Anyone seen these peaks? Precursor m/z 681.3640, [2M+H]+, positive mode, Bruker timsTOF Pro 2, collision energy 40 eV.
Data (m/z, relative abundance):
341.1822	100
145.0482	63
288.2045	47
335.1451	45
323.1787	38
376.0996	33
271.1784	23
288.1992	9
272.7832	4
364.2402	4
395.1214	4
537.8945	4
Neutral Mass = 340.1787
Formula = C20H24N2O3
